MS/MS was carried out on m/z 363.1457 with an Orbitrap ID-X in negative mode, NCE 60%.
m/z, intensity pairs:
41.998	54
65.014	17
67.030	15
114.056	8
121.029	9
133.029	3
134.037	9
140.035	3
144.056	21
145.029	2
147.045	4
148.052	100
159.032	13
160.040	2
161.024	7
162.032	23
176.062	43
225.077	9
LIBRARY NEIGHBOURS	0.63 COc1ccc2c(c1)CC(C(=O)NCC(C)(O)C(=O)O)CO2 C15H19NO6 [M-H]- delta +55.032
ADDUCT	[M-H]-
FORMULA	C20H20N4O3
PRECURSOR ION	C20H19N4O3-
